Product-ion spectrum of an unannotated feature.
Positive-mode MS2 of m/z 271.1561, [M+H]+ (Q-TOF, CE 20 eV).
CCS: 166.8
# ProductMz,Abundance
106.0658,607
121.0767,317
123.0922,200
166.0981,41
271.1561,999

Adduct [M+H]+ -> M = 271.1561 - 1.0073 = 270.1488 Da
Exam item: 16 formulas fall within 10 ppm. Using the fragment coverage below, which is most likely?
C12H19FN4O2 -1.4 ppm, 100%
C15H18N4O +2.8 ppm, 100%
C12H22N4OS -9.7 ppm, 100%
Fragment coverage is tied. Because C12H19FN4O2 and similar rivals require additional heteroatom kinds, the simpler C15H18N4O is chosen (+2.8 ppm; RDBE 9).
Given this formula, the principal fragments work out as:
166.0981 C8H12N3O+, loss of C7H7N
123.0922 C7H11N2+, loss of C8H8N2O
121.0767 C7H9N2+, loss of C8H10N2O
106.0658 C7H8N+, loss of C8H11N3O
The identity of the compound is O=C(NCCc1ccccn1)C1CCCc2[nH]ncc21, formula C15H18N4O.
